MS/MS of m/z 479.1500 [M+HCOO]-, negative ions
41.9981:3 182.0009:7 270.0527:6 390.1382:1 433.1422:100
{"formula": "C21H24ClFN4O3", "precursor_ion": "C22H25ClFN4O5-", "fragments": "41.9981 CNO-", "diagnostic_ions": "41.9981 = cyanate", "smiles": "CC1CN(Cc2ccc(F)cc2)CCN1C(=O)COc1ccc(Cl)cc1NC(N)=O", "instrument": "Orbitrap ID-X", "collision_energy": "15% (normalized)"}
